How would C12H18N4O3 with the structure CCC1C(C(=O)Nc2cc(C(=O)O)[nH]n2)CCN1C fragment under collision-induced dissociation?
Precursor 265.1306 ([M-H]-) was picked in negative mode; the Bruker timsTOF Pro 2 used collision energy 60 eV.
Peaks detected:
M/Z	height (%)	ion
136.052	100	C6H6N3O-
95.025	79	C4H3N2O-
180.115	29	C9H14N3O-
65.015	14	C3HN2-
68.002	5
134.036	5	C6H4N3O-
82.041	3	C3H4N3-
164.081	3	C8H10N3O-
135.043	3
